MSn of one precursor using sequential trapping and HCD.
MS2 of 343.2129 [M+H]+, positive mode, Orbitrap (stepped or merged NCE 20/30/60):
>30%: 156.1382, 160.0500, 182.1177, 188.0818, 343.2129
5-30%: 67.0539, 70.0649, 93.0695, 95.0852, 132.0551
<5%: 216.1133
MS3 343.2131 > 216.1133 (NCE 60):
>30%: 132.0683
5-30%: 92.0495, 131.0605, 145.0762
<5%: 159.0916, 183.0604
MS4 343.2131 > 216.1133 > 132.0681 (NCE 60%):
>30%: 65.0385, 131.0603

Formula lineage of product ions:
C19H27N4O2+ -(C7H13NO)-> C12H14N3O+ -(C4H6NO)-> C8H8N2+
FORMULA: C19H26N4O2
SMILES: CCn1ncc2ccc(NC(=O)N3CCCC3C3CCOCC3)cc21
